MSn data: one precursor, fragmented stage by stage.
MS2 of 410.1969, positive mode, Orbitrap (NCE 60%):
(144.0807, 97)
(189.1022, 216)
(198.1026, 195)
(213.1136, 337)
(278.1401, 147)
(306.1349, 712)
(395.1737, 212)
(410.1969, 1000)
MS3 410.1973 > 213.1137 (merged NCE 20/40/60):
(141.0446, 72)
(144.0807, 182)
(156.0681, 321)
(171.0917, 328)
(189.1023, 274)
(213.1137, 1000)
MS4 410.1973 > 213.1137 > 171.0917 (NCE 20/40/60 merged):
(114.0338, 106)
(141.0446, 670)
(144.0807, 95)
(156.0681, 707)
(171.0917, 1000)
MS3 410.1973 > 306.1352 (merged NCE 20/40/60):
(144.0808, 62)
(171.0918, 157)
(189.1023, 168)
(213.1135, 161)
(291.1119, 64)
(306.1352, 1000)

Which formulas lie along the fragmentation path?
C25H24N5O+ -(C8H8)-> C17H16N5O+
{"adduct": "[M+H]+", "formula": "C25H23N5O", "smiles": "CCc1ccc2nc(Nc3ncc4c(n3)CC(c3ccccc3)CC4=O)nc(C)c2c1"}
